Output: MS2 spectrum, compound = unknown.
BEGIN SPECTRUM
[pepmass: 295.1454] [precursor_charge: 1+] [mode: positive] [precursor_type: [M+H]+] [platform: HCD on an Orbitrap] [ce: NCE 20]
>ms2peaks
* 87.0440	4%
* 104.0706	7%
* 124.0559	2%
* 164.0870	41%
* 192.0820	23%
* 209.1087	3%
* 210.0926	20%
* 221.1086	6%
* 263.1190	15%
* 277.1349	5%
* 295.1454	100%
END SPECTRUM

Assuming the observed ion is [M+H]+, M is 295.1454 - 1.0073 = 294.1381 Da.
5 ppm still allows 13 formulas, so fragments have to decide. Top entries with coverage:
C15H19FN2O3 +0.5 ppm, 100%
C16H23O3P -1.2 ppm, 26%
C10H20ClFN6O +3.4 ppm, 23%
C9H20FN6O2P +4.0 ppm, 84%
Record: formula C15H19FN2O3; mass accuracy +0.5 ppm; RDBE 7; chosen by fragment support.
Fragments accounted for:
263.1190 C14H16FN2O2+, loss of methanol (CH4O)
221.1086 C12H14FN2O+, loss of C3H6O2
192.0820 C11H11FNO+, loss of C4H9NO2
164.0870 C10H11FN+, loss of C5H9NO3
104.0706 C4H10NO2+, loss of C11H10FNO
Each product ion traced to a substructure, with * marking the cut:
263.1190 *C(=O)CCNC(=O)C1CCN(c2ccccc2F)C1
221.1086 *CNC(=O)C1CCN(c2ccccc2F)C1
192.0820 *C(=O)C1CCN(c2ccccc2F)C1
164.0870 *C1CCN(c2ccccc2F)C1
Record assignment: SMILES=COC(=O)CCNC(=O)C1CCN(c2ccccc2F)C1; formula=C15H19FN2O3
